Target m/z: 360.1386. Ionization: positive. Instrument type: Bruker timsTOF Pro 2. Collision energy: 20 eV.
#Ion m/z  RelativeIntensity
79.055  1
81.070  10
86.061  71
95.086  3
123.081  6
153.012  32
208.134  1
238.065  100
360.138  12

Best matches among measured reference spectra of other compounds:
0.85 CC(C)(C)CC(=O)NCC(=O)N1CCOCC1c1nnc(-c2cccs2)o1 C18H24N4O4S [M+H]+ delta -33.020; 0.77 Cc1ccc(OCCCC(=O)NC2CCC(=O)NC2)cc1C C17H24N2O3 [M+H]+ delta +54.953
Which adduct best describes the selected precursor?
[M+H]+
Possible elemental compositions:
C9H23FN7O3PS (+2.4 ppm), C18H21N3O3S (+2.7 ppm), C12H23F2N3O5S (-3.7 ppm), C10H19F6N3O4 (+9.3 ppm); 79 CHNOPSFCl formulas within 10 ppm
Which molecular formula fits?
C18H21N3O3S
SMILES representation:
O=C(CC1C=CCCC1)N1CCOCC1c1nnc(-c2cccs2)o1
Compound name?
2-(cyclohex-2-en-1-yl)-1-{3-[5-(thiophen-2-yl)-1,3,4-oxadiazol-2-yl]morpholin-4-yl}ethan-1-one
